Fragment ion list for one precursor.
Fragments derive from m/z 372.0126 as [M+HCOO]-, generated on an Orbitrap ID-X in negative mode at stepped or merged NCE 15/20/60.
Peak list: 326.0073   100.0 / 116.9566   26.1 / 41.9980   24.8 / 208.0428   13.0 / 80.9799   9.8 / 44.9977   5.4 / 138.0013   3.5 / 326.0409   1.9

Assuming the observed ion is [M+HCOO]-, M is 372.0126 - 44.9982 = 327.0144 Da.
Formula: C14H14ClNO2S2, -3.2 ppm, RDBE 8 (one of 50 candidates at 5 ppm).
How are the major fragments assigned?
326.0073 C14H13ClNO2S2-, loss of formic acid from the adduct (CH2O2)
208.0428 C10H10NO2S-, loss of C5H5ClO2S
138.0013 C6H4NOS-, loss of C9H11ClO3S
116.9566 C4H2ClS-, loss of C11H13NO4S
80.9799 C4HS-, loss of C11H14ClNO4S
41.9980 CNO-, loss of C14H15ClO3S2; cyanate
Substructures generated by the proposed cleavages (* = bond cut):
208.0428 *C(=O)NCC1(O)CCCc2sccc21
138.0013 *CNC(=O)c1ccc(*)s1
116.9566 *c1ccc(Cl)s1
ID: O=C(NCC1(O)CCCc2sccc21)c1ccc(Cl)s1  FORMULA: C14H14ClNO2S2
